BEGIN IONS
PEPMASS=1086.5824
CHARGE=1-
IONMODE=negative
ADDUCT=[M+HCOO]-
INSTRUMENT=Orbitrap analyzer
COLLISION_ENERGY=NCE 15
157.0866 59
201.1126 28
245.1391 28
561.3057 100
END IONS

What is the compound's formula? C53H87NO19. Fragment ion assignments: 245.1391 C12H21O5-; 201.1126 C10H17O4-; 157.0866 C8H13O3-. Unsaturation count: 11. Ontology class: Organic oxygen compounds > Organooxygen compounds > Carbohydrates and carbohydrate conjugates. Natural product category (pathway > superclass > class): Polyketides / Macrolides. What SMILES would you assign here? CCC1OC(=O)CC(OC(C)=O)C(C)C(OC2OC(C)C(OC3CC(C)(O)C(OC(=O)CC(C)C)C(C)O3)C(N(C)C)C2O)C(CC=O)CC(C)C(=O)C=CC(C)=CC1COC1OC(C)C(O)C(OC)C1OC. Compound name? Tylvalosin. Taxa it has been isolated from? Streptomyces thermotolerans.
